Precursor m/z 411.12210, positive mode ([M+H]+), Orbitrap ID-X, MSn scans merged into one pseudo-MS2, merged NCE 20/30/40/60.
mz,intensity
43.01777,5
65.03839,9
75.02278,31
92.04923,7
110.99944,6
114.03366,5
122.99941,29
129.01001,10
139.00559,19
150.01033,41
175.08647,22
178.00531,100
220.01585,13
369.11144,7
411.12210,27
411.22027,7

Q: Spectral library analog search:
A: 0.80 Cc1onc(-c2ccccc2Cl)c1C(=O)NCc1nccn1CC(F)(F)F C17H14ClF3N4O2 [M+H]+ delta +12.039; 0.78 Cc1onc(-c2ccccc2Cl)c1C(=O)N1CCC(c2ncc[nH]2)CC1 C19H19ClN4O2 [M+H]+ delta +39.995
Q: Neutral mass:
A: 410.1146
Q: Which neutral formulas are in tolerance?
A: C21H19ClN4O3 (+0.6 ppm), C13H25F3N2O5S2 (-2.1 ppm), C11H16F6N6O4 (+2.7 ppm), C15H29ClF2O4S2 (-3.8 ppm), C11H20ClFN10O2S (-3.8 ppm); 109 CHNOPSFCl formulas within 5 ppm
Q: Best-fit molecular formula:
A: C21H19ClN4O3
Q: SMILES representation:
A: CC(=O)Nc1cccc(C(C)=NNC(=O)c2c(-c3ccccc3Cl)noc2C)c1
